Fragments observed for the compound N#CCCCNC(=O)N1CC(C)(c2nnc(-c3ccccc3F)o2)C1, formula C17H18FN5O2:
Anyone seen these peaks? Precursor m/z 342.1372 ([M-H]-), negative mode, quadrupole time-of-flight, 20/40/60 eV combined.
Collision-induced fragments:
strong (>30%): 109.0409 [C5H5N2O-] 138.0677 [C6H8N3O-] 342.1393 [C17H17FN5O2-]
medium (5-30%): 203.0607
weak (<5%): 129.0455 [C8H5N2-] 182.0735 297.0638
CCS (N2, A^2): 184.2
